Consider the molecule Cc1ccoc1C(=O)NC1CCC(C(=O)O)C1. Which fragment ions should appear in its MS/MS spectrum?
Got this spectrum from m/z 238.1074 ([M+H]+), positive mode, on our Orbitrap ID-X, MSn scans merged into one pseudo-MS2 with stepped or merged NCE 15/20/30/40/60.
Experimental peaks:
109.0284 (1.000) C6H5O2+;
53.0385 (0.253) C4H5+;
220.0969 (0.155) C12H14NO3+;
67.0540 (0.063) C5H7+;
238.1073 (0.054) C12H16NO4+;
81.0334 (0.047) C5H5O+;
65.0385 (0.028) C5H5+;
126.0550 (0.028) C6H8NO2+;
192.1020 (0.024) C11H14NO2+;
51.0229 (0.023) C4H3+
